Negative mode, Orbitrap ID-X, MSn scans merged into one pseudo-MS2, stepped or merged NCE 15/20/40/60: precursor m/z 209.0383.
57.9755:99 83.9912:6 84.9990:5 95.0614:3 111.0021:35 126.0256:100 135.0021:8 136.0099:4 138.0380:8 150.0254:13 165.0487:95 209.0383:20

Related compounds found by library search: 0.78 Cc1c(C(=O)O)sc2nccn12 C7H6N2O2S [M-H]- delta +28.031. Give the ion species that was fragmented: [M-H]-. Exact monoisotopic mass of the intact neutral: 210.0463. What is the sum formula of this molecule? C9H10N2O2S. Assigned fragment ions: 165.0487 C8H9N2S-, 150.0254 C7H6N2S-, 136.0099 C6H4N2S-, 135.0021 C6H3N2S-. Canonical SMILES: CCc1nc2sc(C)cn2c1C(=O)O.
